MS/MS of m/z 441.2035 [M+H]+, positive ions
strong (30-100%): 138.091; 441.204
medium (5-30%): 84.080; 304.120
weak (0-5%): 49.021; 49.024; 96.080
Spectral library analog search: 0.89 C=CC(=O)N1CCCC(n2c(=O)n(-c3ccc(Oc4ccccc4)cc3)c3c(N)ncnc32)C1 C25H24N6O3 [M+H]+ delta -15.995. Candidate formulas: C25H24N6O2 (+0.3 ppm), C13H27F2N10O3P (-2.5 ppm), C12H26ClF5N10 (+2.6 ppm); 85 CHNOPSFCl formulas within 5 ppm. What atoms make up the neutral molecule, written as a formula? C25H24N6O2. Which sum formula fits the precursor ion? C25H25N6O2+. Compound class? Benzene and substituted derivatives / Diphenylethers. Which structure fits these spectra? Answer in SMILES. C=CC(=O)N1CCCC(n2nc(-c3ccc(Oc4ccccc4)cc3)c3c(N)ncnc32)C1. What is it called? Ibrutinib. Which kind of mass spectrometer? Orbitrap ID-X. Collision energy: 20% (normalized).
